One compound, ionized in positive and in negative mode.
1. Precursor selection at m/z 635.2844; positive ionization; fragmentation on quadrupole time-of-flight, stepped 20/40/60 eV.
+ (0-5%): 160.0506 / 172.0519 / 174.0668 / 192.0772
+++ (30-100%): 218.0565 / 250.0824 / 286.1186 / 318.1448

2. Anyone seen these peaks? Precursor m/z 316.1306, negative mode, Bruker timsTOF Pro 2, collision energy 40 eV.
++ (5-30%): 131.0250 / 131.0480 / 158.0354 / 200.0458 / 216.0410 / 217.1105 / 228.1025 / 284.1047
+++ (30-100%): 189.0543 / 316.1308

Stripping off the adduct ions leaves 317.1386 from 635.2844 as [2M+H]+, 317.1379 from 316.1306 as [M-H]-.
Formula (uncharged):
C16H19N3O4
Top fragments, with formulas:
from the [2M+H]+ precursor, 318.1448 C16H20N3O4+, 286.1186 C15H16N3O3+, 250.0824 C11H12N3O4+, 218.0565 C10H8N3O3+, 192.0772 C9H10N3O2+
Give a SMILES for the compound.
COC(=O)c1n[nH]c2ccc(NC(=O)COC3CCCC3)cc12
